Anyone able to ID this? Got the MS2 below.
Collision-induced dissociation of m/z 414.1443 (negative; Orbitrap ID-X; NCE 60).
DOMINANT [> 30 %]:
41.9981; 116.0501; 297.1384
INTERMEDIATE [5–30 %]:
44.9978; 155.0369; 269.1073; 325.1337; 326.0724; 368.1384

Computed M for [M+HCOO]-: 414.1443 - 44.9982 = 369.1461
Elemental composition C23H19N3O2 (-4.4 ppm, RDBE 16), picked from 35 formulas within 5 ppm.
Explaining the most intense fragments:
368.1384 C23H18N3O2-, loss of formic acid from the adduct (CH2O2)
325.1337 C22H17N2O-, loss of C2H3NO3
297.1384 C21H17N2-, loss of C3H3NO4
269.1073 C19H13N2-, loss of C5H7NO4
155.0369 C10H5NO-, loss of C14H15N2O3
116.0501 C8H6N-, loss of C16H14N2O4
41.9981 CNO-, loss of C23H20N2O3; cyanate
Identify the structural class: Indoles and derivatives / Indoles
So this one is Tivantinib, C23H19N3O2, with SMILES O=C1NC(=O)C(c2cn3c4c(cccc24)CCC3)C1c1c[nH]c2ccccc12.
